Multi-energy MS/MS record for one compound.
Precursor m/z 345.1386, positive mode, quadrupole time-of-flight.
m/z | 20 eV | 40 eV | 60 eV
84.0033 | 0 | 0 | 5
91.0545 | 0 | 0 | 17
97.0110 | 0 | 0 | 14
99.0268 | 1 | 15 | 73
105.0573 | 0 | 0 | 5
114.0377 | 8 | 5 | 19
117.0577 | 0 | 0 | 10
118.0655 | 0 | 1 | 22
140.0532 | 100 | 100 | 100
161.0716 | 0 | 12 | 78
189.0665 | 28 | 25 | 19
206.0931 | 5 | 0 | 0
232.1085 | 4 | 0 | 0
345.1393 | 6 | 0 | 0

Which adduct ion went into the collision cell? [M+H]+
Assigned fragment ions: 189.0665 C10H9N2O2+; 161.0716 C9H9N2O+; 140.0532 C7H10NS+; 118.0655 C8H8N+; 117.0577 C8H7N+; 114.0377 C5H8NS+; 97.0110 C5H5S+
Which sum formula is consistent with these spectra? C17H20N4O2S
Please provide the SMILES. Cc1nc(C)c(C(C)NC(=O)c2cccc(N3CCNC3=O)c2)s1
